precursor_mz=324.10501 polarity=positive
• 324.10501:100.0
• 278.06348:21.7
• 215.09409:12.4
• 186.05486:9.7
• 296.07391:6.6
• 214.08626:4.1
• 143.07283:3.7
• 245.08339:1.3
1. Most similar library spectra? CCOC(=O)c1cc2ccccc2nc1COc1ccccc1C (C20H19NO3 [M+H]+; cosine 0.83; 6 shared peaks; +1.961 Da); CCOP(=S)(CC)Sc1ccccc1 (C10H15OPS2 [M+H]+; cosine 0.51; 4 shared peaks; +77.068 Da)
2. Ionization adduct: [M+H]+
3. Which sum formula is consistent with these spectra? C19H17NO2S
4. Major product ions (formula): 278.06348 C17H12NOS+, 215.09409 C13H13NO2+, 186.05486 C11H8NO2+
5. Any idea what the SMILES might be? CCOC(=O)c1cc2ccccc2nc1CSc1ccccc1
6. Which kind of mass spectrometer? Orbitrap ID-X
7. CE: NCE 20
